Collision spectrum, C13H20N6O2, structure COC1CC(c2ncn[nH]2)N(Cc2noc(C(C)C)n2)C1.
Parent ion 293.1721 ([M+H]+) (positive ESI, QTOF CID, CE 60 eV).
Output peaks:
>30% at m/z 122.072 [C6H8N3+] 120.057 [C6H6N3+] 96.056 [C4H6N3+] 95.061 [C5H7N2+] 86.061 [C4H8NO+] 80.050 [C5H6N+] 78.034 [C5H4N+].
5-30% at m/z 149.083 [C7H9N4+] 132.055 [C7H6N3+] 112.076 [C6H10NO+] 108.056 [C5H6N3+] 107.049 105.046 [C6H5N2+] 93.045 [C5H5N2+] 82.053 [C4H6N2+] 82.041 [C3H4N3+].
